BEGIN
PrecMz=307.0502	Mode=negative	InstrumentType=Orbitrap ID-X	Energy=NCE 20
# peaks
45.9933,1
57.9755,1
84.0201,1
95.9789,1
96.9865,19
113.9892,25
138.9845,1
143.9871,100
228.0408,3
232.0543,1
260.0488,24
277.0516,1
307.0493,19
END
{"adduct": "[M-H]-", "neutral_mass": "308.0579", "precursor_ion": "C12H11N4O4S-", "fragments": "260.0488 C12H10N3O2S-, 143.9871 C3H2N3O2S-, 113.9892 C3H2N2OS-, 96.9865 C3HN2S-", "formula": "C12H12N4O4S", "name": "AR-A014418", "smiles": "COc1ccc(CNC(=O)Nc2ncc([N+](=O)[O-])s2)cc1"}
